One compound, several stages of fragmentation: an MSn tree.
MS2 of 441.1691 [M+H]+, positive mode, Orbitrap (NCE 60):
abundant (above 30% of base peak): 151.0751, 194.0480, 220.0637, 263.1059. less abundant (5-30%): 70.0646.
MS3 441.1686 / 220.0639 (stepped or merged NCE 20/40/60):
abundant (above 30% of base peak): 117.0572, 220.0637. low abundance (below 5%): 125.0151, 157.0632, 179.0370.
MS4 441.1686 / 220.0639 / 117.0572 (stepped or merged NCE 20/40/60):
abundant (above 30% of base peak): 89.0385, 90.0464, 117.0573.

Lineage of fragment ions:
C23H26ClN4O3+, minus C12H15NO3 gives C11H11ClN3+, minus C3H4ClN2 gives C8H7N+
- Chemical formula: C23H25ClN4O3
- SMILES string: COc1ccc(CC(=O)N2CCN(c3nccn3-c3cccc(Cl)c3)CC2)cc1OC
